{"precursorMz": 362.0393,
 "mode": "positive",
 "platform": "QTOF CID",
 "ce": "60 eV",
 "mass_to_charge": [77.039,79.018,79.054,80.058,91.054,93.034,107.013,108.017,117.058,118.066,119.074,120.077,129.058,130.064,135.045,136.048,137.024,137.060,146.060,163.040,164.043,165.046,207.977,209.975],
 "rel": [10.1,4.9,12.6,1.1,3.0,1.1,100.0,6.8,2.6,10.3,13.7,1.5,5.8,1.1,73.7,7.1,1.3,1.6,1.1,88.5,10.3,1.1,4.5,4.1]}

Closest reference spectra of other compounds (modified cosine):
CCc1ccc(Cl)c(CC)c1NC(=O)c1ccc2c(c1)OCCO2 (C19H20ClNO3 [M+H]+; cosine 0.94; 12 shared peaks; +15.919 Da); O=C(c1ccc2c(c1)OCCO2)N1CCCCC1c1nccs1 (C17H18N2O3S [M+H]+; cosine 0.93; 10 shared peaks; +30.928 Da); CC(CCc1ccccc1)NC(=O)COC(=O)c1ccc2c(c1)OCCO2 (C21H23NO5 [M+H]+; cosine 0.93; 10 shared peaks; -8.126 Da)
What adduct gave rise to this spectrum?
[M+H]+
Molecular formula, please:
C17H16BrNO3
Assigned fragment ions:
163.040 C9H7O3+; 135.045 C8H7O2+; 119.074 C8H9N+; 107.013 C6H3O2+; 79.054 C6H7+
Elucidated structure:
CCc1cc(Br)ccc1NC(=O)c1ccc2c(c1)OCCO2
